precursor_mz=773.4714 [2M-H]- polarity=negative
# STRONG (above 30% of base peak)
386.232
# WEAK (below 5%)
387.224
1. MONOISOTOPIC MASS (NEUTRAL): 387.2383
2. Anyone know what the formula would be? C19H29N7O2
3. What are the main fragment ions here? 386.232 C19H28N7O2-
4. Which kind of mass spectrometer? Bruker timsTOF Pro 2
5. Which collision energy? 20 eV
6. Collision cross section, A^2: 286.4
